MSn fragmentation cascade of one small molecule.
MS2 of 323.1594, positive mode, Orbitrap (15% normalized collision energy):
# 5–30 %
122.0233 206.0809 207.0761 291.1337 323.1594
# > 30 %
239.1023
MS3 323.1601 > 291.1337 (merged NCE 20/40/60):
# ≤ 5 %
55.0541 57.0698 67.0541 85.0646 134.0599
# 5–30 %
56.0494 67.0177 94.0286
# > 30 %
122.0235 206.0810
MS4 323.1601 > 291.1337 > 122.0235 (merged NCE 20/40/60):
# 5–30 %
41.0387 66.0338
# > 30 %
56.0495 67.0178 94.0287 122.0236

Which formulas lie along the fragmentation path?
C16H23N2O5+ -(CH4O)-> C15H19N2O4+ -(C9H15NO2)-> C6H4NO2+
ADDUCT	[M+H]+
FORMULA	C16H22N2O5
SMILES	c1cc(C(=O)NCCCC(=O)OC)cc(OC2CCOCC2)n1
